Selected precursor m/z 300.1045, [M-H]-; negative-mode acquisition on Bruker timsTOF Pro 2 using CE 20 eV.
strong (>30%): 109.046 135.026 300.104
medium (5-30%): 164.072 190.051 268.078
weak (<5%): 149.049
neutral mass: 301.1114
formula: C17H16FNO3
precursor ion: C17H15FNO3-
groups: ester; amide; methoxy; benzene ring; aryl fluoride
name: methyl 3-[2-(4-fluorophenyl)acetamido]-4-methylbenzoate
smiles: COC(=O)c1ccc(C)c(NC(=O)Cc2ccc(F)cc2)c1
